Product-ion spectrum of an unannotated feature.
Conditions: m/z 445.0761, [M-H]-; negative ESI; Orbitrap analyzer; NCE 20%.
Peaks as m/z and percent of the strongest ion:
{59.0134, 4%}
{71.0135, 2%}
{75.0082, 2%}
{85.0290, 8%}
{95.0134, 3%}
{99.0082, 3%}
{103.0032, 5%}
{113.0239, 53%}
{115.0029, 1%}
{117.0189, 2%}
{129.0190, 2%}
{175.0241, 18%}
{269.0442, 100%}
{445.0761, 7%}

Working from [M-H]-: M = 445.0761 + 1.0073 = 446.0834 Da.
How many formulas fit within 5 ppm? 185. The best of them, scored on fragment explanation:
C14H15FN6O10 0.0 ppm, 100%
C14H20F6O7S 0.0 ppm, 100%
C18H10N10O5 -0.4 ppm, 100%
C21H18O11 -3.4 ppm, 100%
Rather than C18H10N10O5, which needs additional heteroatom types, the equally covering C21H18O11 is selected (-3.4 ppm, RDBE 13).
Proposed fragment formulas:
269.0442 C15H9O5-, loss of an anhydro-hexuronic acid (C6H8O6)
175.0241 C6H7O6-, loss of C15H10O5; glucuronate minus water
113.0239 C5H5O3-, loss of C16H12O8; hexuronic-acid or hexose ring fragment
103.0032 C3H3O4-, loss of C18H14O7
99.0082 C4H3O3-, loss of C17H14O8
85.0290 C4H5O2-, loss of C17H12O9
59.0134 C2H3O2-, loss of C19H14O9; acetate or sugar cross-ring ion
Pretty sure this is apigenin-7-O-glucuronide, C21H18O11, SMILES O=C(O)C1OC(Oc2cc(O)c3c(=O)cc(-c4ccc(O)cc4)oc3c2)C(O)C(O)C1O.
Pathway/superclass/class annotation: Shikimates and Phenylpropanoids; Flavonoids; Flavones
